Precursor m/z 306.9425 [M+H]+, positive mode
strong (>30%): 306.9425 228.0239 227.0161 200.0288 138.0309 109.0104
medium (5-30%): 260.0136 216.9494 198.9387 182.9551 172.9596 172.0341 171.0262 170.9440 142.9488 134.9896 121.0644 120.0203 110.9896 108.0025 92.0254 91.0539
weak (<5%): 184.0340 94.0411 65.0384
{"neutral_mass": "305.9350", "formula": "C13H7BrO2S", "class": "1-benzopyrans", "groups": "benzene ring; thiophene; aryl bromide", "smiles": "O=c1cc(-c2cccs2)oc2ccc(Br)cc12", "instrument": "Orbitrap ID-X", "collision_energy": "60% (normalized)"}
